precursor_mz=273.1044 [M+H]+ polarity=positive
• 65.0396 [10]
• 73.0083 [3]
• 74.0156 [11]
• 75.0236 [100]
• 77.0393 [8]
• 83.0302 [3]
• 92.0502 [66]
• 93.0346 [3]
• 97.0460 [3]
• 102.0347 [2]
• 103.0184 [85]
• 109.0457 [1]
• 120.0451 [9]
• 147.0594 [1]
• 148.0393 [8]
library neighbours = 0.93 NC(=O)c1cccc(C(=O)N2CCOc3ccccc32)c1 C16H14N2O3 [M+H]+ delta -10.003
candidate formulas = C9H19Cl2FN4 (+0.2 ppm), C12H14F2N2O3 (-0.5 ppm), C7H20N4O3S2 (-2.1 ppm), C15H13FN2O2 (+3.7 ppm), C10H14ClFN6 (+6.9 ppm); 29 CHNOPSFCl formulas within 10 ppm
formula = C15H13FN2O2
fragments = 148.0393 C8H6NO2+, 74.0156 C6H2+
groups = amide; benzene ring; aryl fluoride
smiles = Cc1ccc(NC(=O)c2cccc(C(N)=O)c2)cc1F
instrument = Bruker timsTOF Pro 2
collision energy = 60 eV
ccs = 167.4
